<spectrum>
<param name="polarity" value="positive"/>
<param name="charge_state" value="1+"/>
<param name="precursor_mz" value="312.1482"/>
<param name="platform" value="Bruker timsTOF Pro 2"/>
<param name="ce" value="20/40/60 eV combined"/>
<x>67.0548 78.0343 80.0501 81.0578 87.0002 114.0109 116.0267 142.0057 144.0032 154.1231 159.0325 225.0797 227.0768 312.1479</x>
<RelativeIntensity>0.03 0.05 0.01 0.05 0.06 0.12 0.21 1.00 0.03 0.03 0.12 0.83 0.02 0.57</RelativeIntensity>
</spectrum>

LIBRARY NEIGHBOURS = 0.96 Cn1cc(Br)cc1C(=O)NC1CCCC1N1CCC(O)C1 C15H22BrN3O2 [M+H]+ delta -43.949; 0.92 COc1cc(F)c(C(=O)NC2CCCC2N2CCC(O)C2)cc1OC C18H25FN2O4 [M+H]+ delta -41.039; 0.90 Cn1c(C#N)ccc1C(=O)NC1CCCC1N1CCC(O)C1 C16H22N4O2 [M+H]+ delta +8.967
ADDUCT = [M+H]+
CANDIDATE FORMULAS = C12H25NO6S (+2.1 ppm), C15H22ClN3O2 (+2.8 ppm), C11H20F3N5S (+5.7 ppm), C13H26FNO2S2 (+6.5 ppm), C8H18F5N5O2 (+9.2 ppm); 28 CHNOPSFCl formulas within 10 ppm
FORMULA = C15H22ClN3O2
SMILES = Cn1cc(Cl)cc1C(=O)NC1CCCC1N1CCC(O)C1
